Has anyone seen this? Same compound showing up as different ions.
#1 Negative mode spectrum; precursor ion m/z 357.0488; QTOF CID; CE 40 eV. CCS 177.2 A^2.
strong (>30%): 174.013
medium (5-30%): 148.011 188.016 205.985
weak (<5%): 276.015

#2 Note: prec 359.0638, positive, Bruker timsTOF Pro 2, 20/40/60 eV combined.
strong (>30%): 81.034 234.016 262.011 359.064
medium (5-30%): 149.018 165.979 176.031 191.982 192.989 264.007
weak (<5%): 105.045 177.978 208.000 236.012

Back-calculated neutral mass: 358.0561 from 357.0488 as [M-H]-, 358.0565 from 359.0638 as [M+H]+.
Give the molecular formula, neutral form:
C16H14N4O2S2
Assigned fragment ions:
from the [M+H]+ precursor, 262.011 C11H8N3OS2+, 234.016 C10H8N3S2+, 208.000 C8H6N3S2+, 81.034 C5H5O+
Q: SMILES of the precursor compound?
c1cccc2c1sc1nnc(SC(C)C(=O)NCc3ccco3)n12
